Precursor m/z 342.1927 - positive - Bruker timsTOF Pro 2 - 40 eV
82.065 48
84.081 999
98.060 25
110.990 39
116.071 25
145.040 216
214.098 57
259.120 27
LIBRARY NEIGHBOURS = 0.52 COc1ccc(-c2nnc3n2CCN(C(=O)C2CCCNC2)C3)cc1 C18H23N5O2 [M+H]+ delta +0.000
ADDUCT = [M+H]+
NEUTRAL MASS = 341.1852
CANDIDATE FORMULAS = C10H25ClFN9O (-0.1 ppm), C9H25FN9O2P (+0.4 ppm), C18H23N5O2 (+0.7 ppm), C15H24FN5O3 (-2.6 ppm), C12H28ClN5O4 (+7.2 ppm); 32 CHNOPSFCl formulas within 10 ppm
FORMULA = C18H23N5O2
NAME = (2S)-N-{[1-(1H-indazole-3-carbonyl)azetidin-3-yl]methyl}-1-methylpyrrolidine-2-carboxamide
SMILES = C1C(CNC(=O)C2CCCN2C)CN1C(=O)c1n[nH]c2ccccc12
